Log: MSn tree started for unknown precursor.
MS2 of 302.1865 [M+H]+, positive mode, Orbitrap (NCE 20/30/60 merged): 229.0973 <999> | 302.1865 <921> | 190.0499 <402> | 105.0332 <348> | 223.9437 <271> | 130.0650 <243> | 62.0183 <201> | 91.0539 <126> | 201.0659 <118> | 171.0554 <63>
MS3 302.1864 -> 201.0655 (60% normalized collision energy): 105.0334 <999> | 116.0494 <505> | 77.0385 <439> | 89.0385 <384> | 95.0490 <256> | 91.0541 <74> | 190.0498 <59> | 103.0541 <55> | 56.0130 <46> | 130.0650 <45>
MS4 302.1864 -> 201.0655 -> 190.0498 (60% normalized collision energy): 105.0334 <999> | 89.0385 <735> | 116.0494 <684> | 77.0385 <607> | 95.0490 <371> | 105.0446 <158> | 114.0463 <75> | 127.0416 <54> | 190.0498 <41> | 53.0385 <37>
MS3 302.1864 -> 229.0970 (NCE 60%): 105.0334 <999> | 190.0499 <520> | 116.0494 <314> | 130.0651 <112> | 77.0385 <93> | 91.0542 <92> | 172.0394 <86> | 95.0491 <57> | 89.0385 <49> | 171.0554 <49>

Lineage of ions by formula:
C17H24N3O2+ -(C6H15N)-> C11H9N2O2+
C17H24N3O2+ -(C4H11N)-> C13H13N2O2+
{"formula": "C17H23N3O2", "smiles": "C(=O)(NCCCN(CC)CC)c1cc(-c2ccccc2)on1"}
